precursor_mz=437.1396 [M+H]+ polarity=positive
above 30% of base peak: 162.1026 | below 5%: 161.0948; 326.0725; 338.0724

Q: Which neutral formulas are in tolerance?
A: C22H26Cl2N2O3 (+0.6 ppm), C18H27ClF2N4S2 (-2.4 ppm), C20H25ClN4O3S (-2.9 ppm), C13H24F4N6O2S2 (-3.5 ppm); 128 CHNOPSFCl formulas within 5 ppm
Q: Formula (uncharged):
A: C20H25ClN4O3S
Q: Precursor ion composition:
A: C20H26ClN4O3S+
Q: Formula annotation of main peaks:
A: 338.0724 C15H17ClN3O2S+, 326.0725 C14H17ClN3O2S+, 162.1026 C9H12N3+, 161.0948 C9H11N3+
Q: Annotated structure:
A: CCn1c(CNC(=O)C2CCC2)nc2c1CN(S(=O)(=O)c1ccc(Cl)cc1)CC2
Q: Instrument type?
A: Orbitrap ID-X
Q: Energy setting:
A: NCE 45%
